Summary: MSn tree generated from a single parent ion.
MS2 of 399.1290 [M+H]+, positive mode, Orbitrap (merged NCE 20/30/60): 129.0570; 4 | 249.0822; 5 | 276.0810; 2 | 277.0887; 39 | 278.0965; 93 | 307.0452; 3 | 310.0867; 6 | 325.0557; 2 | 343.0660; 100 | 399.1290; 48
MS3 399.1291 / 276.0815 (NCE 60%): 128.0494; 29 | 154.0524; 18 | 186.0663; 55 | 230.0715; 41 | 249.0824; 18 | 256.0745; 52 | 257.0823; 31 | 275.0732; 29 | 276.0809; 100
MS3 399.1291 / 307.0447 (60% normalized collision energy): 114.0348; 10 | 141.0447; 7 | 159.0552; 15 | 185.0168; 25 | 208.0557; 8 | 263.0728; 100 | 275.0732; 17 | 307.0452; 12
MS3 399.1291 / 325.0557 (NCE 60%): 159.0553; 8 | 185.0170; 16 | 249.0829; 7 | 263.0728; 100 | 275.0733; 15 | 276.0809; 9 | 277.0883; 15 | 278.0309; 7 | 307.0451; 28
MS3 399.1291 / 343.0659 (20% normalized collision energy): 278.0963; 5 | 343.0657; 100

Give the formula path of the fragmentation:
C20H20FN4O2S+, minus C4H12O2 gives C16H8FN4S+
C20H20FN4O2S+, minus C4H10O gives C16H10FN4OS+
C20H20FN4O2S+, minus C4H8 gives C16H12FN4O2S+
Q: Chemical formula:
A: C20H19FN4O2S
Q: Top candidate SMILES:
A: CC(C)(C)S(=O)(=O)c1ccc2nccc(Nc3n[nH]c4ccc(F)cc34)c2c1
